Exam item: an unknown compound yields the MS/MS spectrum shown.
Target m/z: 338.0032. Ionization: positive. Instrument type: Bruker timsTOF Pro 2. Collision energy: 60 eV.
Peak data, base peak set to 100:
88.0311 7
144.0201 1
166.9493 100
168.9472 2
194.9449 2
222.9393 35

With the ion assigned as [M+H]+, the free molecule has mass 338.0032 - 1.0073 = 336.9959.
Elemental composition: C14H12BrNO4, +2.8 ppm, RDBE 9.
MS2 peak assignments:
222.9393 C9H4BrO2+, loss of C5H9NO2
166.9493 C7H4Br+, loss of C7H9NO4
88.0311 C7H4+, loss of C7H9BrNO4
Matched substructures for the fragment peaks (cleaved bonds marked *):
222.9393 *C(=O)c1cc2cccc(Br)c2o1
Formula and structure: C14H12BrNO4; O=C(O)C1CCN(C(=O)c2cc3cccc(Br)c3o2)C1
